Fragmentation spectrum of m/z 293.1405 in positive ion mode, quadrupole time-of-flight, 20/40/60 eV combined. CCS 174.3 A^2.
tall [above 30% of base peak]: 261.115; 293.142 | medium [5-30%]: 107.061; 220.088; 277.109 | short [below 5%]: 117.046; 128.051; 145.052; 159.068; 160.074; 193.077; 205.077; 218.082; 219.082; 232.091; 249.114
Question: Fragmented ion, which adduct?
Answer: [M+H]+
Question: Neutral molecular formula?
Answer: C17H16N4O
Question: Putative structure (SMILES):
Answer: COc1ccccc1C=Cc1nccc(-c2cnn(C)c2)n1
Question: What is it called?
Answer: 2-[2-(2-methoxyphenyl)ethenyl]-4-(1-methyl-1H-pyrazol-4-yl)pyrimidine
